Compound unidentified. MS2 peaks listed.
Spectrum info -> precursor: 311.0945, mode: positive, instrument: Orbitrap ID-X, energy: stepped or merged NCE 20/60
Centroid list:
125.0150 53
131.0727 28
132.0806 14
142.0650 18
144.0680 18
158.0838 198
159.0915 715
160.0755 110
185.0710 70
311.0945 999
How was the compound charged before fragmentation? [M+H]+. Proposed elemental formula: C18H15ClN2O. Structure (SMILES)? Cc1ccc2c(NC(=O)Cc3ccc(Cl)cc3)cccc2n1.
